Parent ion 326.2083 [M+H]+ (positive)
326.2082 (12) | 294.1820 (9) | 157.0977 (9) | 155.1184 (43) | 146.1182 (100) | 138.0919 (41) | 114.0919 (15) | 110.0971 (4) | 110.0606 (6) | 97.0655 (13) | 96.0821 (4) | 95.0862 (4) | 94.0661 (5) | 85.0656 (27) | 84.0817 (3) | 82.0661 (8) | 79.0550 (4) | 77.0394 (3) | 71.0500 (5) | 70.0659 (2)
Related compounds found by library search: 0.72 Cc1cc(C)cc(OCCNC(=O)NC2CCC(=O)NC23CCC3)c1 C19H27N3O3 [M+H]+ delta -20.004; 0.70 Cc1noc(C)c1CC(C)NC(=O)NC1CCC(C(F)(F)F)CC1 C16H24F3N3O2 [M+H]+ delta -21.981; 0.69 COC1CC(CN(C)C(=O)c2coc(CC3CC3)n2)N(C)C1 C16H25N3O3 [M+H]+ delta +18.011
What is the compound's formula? C16H27N3O4
Determine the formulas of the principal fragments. 294.1820 C15H24N3O3+, 157.0977 C7H13N2O2+, 155.1184 C8H15N2O+, 146.1182 C7H16NO2+, 138.0919 C8H12NO+, 114.0919 C6H12NO+, 97.0655 C6H9O+, 85.0656 C5H9O+
Molecular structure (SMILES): COCC(NC(=O)NC1CCC(=O)NC12CCC2)C1CCCO1
Instrument: Bruker timsTOF Pro 2
CE: 20/40/60 eV combined
Collision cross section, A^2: 180.5
